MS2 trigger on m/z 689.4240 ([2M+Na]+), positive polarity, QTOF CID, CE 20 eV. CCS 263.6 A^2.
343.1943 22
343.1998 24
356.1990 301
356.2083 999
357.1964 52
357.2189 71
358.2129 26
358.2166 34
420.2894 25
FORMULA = C17H27N5O2
